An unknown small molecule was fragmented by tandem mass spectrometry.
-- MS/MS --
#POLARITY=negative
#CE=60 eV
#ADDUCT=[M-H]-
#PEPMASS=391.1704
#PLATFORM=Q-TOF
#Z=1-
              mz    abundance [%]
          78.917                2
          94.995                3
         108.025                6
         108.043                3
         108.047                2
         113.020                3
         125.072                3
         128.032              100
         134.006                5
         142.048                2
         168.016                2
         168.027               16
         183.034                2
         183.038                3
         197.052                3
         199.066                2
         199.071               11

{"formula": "C18H22F2N6O2", "smiles": "Cc1c(C(=O)N(C)CC(=O)Nc2cc(F)cc(F)c2)nnn1C1CCNCC1", "name": "N-(3,5-difluorophenyl)-2-{N-methyl-1-[5-methyl-1-(piperidin-4-yl)-1H-1,2,3-triazol-4-yl]formamido}acetamide"}
